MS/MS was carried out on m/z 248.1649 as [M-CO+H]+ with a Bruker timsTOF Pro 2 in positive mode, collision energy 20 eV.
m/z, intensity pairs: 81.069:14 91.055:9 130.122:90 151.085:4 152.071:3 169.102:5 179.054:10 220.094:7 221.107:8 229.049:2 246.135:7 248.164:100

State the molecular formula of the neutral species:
C16H21NO3
Give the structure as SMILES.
CN(CC1CCCOC1)C(=O)C1COc2ccccc21
